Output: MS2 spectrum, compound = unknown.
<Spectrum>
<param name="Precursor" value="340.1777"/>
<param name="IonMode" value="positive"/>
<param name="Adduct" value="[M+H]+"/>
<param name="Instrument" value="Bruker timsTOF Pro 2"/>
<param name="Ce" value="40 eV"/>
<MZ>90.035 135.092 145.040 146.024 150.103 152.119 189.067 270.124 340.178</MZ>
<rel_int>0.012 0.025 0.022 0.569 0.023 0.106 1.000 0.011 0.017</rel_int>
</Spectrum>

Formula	C18H21N5O2
Smiles	O=c1c2ccccc2nc(N2CCC(c3ncc[nH]3)CC2)n1CCO
